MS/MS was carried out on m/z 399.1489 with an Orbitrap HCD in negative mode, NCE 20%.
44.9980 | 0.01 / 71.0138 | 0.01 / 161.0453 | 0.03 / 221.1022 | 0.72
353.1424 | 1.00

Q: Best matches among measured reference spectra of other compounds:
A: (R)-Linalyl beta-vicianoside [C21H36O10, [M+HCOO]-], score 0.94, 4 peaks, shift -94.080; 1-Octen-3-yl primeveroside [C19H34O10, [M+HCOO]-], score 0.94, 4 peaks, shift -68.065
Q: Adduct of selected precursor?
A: [M+HCOO]-
Q: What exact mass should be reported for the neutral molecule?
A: 354.1526
Q: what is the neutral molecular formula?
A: C14H26O10
Q: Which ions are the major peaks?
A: 353.1424 C14H25O10-, 221.1022 C9H17O6-
Q: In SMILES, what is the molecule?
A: CCCOC1OC(CO)C(O)C(O)C1OC1OCC(O)C(O)C1O
